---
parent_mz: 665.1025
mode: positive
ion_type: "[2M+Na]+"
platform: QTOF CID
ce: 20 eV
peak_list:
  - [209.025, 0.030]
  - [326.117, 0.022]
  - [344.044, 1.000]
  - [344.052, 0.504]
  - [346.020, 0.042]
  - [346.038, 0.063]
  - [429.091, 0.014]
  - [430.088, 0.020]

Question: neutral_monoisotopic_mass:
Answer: 321.0559
Question: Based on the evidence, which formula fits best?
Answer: C12H11F4N3OS
Question: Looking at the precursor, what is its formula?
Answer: C24H22F8N6NaO2S2+
Question: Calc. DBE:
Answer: 7
